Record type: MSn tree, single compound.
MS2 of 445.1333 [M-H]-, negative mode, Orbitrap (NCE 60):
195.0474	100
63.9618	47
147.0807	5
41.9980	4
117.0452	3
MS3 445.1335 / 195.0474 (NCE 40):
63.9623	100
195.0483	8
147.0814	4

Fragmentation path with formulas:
C24H21N4O3S-, minus C16H12NO2 gives C8H9N3OS-
1. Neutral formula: C24H22N4O3S
2. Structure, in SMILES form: O=S(=O)(Nc1ccccc1Cc1nc(-c2cccnc2)no1)c1ccc2c(c1)CCCC2
